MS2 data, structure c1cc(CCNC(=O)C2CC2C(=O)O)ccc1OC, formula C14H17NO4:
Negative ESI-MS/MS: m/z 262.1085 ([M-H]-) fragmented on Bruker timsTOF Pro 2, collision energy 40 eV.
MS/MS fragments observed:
+++ [> 30 %]:
106.043
++ [5–30 %]:
110.025 84.046
+ [≤ 5 %]:
210.056
Collision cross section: 163.9
